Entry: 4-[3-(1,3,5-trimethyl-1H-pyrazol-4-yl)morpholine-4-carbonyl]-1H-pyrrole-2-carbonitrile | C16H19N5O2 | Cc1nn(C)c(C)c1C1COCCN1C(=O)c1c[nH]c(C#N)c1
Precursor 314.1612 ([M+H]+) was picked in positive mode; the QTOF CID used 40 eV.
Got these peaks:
{"peakList": [[86.0610, 44], [91.0299, 3], [109.0767, 3], [111.0922, 14], [118.0403, 3], [119.0246, 100], [123.0920, 5], [124.1004, 5], [137.1078, 3], [153.1029, 31], [162.0666, 16]]}
Collision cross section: 180.7
